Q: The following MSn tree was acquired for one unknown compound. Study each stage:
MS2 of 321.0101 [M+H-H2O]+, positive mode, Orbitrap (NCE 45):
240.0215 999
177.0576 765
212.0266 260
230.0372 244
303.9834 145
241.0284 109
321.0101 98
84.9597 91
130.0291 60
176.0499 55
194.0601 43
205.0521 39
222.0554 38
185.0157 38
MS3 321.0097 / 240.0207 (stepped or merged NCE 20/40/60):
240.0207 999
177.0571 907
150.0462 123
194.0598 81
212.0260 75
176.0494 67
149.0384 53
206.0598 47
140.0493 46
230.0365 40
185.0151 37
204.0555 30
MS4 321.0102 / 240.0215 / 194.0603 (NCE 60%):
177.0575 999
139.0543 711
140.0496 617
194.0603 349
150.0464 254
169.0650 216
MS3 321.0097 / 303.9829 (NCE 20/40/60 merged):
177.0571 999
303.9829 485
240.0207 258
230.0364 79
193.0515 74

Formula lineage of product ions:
C14H10ClN2O3S+, minus H3NO2S gives C14H7ClNO+
C14H10ClN2O3S+, minus H3N gives C14H7ClNO3S+
1. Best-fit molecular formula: C14H11ClN2O4S
2. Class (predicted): Organoheterocyclic compounds > Isoindoles and derivatives > Isoindolines
3. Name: chlorthalidone
4. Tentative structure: O=S(N)(=O)c1cc(C2(O)NC(=O)c3ccccc32)ccc1Cl
